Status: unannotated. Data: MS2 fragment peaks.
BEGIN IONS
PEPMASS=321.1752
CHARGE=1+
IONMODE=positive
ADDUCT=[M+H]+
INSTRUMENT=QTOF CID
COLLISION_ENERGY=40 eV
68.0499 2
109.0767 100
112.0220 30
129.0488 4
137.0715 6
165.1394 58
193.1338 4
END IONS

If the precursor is [M+H]+, then M = 321.1752 - 1.0073 = 320.1679 Da.
Tolerance 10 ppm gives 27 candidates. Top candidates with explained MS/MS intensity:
C13H25FN4O2S -0.9 ppm, 100%
C16H24N4OS +2.6 ppm, 100%
C13H22F2N4O3 +6.0 ppm, 100%
C9H21FN10S +7.4 ppm, 100%
C16H24N4OS or C13H22F2N4O3? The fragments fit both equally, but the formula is C16H24N4OS (+2.6 ppm, RDBE 7).
Fragment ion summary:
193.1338 C11H17N2O+, loss of C5H8N2S
165.1394 C10H17N2+, loss of C6H8N2OS
137.0715 C7H9N2O+, loss of C9H16N2S
129.0488 C5H9N2S+, loss of C11H16N2O
112.0220 C5H6NS+, loss of C11H19N3O
109.0767 C6H9N2+, loss of C10H16N2OS
Fragment-to-structure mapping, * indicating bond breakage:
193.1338 *C(=O)Cc1c(C)nn(CC(C)C)c1C
165.1394 *Cc1c(C)nn(CC(C)C)c1C
137.0715 *C(=O)Cc1c(C)nn(*)c1C
129.0488 *NCc1nc(C)cs1
The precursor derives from 2-[3,5-dimethyl-1-(2-methylpropyl)-1H-pyrazol-4-yl]-N-[(4-methyl-1,3-thiazol-2-yl)methyl]acetamide (C16H24N4OS), SMILES Cc1csc(CNC(=O)Cc2c(C)nn(CC(C)C)c2C)n1.
